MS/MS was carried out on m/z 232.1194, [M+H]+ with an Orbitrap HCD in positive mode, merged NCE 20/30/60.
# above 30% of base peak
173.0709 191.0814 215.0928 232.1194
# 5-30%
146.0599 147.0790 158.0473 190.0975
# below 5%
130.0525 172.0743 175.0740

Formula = C11H13N5O
Smiles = COc1ccc2c(C)nc(N=C(N)N)nc2c1
Name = MPO-IN-28
